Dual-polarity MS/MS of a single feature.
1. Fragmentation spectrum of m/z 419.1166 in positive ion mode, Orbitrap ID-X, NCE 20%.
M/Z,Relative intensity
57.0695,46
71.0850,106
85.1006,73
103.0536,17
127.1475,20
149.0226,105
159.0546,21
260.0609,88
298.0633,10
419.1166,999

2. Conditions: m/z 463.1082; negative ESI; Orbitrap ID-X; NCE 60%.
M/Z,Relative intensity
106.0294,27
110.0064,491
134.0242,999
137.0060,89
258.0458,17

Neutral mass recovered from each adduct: 418.1093 from 419.1166 as [M+H]+, 418.1100 from 463.1082 as [M+HCOO]-.
Question: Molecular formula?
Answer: C22H18N4O3S
Question: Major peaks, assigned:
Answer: from the [M+H]+ precursor, 260.0609 C13H12N2O2S+
Question: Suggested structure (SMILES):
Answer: O=C(CSc1ccncc1)Nc1ccc(OCc2nnc(-c3ccccc3)o2)cc1
Question: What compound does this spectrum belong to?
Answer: N-{4-[(5-PHENYL-1,3,4-OXADIAZOL-2-YL)METHOXY]PHENYL}-2-(PYRIDIN-4-YLSULFANYL)ACETAMIDE
